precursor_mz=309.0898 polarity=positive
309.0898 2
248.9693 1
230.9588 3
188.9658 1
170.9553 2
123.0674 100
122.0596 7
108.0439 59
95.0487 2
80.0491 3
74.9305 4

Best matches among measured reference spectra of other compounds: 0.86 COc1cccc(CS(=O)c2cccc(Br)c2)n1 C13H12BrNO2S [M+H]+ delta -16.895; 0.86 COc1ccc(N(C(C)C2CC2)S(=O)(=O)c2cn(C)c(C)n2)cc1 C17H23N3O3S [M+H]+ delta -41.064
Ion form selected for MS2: [M+H]+
Neutral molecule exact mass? 308.0831
Neutral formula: C14H16N2O4S
Assign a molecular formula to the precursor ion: C14H17N2O4S+
Formula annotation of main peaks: 123.0674 C7H9NO+, 122.0596 C7H8NO+, 108.0439 C6H6NO+
Hydrogen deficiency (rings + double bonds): 8
Output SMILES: COc1ccc(NS(=O)(=O)c2cc(N)ccc2OC)cc1
Which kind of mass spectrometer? Orbitrap ID-X
CE: stepped or merged NCE 15/20/60
